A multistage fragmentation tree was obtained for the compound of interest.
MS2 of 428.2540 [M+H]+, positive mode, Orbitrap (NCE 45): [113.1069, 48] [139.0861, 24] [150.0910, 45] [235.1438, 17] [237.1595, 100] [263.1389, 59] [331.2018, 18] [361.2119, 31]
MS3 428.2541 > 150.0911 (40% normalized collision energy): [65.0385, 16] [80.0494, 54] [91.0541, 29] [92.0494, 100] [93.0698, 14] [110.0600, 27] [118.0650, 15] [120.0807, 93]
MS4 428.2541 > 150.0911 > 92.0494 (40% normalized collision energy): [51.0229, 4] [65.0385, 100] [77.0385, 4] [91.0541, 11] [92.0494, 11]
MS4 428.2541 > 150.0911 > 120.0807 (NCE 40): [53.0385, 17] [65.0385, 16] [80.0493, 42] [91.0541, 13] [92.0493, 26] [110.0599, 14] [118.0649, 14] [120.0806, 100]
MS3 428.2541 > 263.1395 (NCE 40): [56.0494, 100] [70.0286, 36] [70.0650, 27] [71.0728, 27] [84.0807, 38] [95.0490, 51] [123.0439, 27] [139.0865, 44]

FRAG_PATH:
C24H34N3O4+ -(C15H22N2O3)-> C9H12NO+ -(C3H6O)-> C6H6N+
C24H34N3O4+ -(C15H22N2O3)-> C9H12NO+ -(CH2O)-> C8H10N+
C24H34N3O4+ -(C10H15NO)-> C14H19N2O3+
Question: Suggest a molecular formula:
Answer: C24H33N3O4
Question: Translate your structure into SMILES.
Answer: COc1ccccc1OCCN1CCN(C(=O)CC2(n3cccc3)CCOCC2)CC1
Question: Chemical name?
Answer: EiM08-39186
